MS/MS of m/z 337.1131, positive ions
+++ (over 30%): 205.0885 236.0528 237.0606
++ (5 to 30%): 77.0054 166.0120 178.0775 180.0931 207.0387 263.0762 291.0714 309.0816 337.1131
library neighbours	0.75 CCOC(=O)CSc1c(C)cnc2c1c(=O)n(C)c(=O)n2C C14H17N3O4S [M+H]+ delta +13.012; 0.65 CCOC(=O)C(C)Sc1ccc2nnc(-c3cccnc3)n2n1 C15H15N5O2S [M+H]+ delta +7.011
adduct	[M+H]+
formula	C15H17FN4O2S
precursor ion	C15H18FN4O2S+
smiles	CCOC(=O)C(C)Sc1nnc2n1CCN2c1ccc(F)cc1
instrument	Orbitrap ID-X
collision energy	NCE 45%
